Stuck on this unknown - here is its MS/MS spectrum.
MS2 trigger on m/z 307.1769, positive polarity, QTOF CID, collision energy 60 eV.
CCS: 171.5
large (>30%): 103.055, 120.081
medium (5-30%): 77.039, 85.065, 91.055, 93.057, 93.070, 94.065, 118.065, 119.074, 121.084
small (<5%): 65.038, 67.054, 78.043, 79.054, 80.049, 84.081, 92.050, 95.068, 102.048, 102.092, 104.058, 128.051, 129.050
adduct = [M+H]+
formula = C15H22N4O3
smiles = c1cc(NC(N)=O)ccc1C(C)NC(=O)NCC1CCCO1
